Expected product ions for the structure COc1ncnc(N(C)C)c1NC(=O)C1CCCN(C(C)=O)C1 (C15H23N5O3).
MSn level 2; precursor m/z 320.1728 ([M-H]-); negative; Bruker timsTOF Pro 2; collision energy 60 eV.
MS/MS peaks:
(94.017, 12); (119.035, 17); (123.044, 19); (135.032, 28); (137.045, 20); (148.060, 11); (163.026, 34); (164.033, 100); (179.056, 29); (187.063, 58); (201.079, 11)
Collision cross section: 199.9
